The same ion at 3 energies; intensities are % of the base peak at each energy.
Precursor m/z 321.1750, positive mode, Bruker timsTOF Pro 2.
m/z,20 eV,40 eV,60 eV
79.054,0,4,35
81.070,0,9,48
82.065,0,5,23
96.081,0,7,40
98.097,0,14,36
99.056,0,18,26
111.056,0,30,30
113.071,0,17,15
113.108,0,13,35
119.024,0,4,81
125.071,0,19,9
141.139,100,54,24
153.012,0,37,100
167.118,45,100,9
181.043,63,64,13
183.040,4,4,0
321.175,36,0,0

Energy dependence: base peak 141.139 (C8H17N2+) at low CE -> 153.012 (C6H5N2OS+) at high CE.
ADDUCT: [M+H]+
FRAGMENTS: 181.043 C8H9N2OS+, 167.118 C9H15N2O+, 153.012 C6H5N2OS+, 141.139 C8H17N2+, 119.024 C6H3N2O+, 113.108 C6H13N2+, 99.056 C4H7N2O+, 98.097 C6H12N+
FORMULA: C16H24N4OS
SMILES: CCSc1ccc(NC(=O)N2CCC3CCC(C2)N3C)cn1
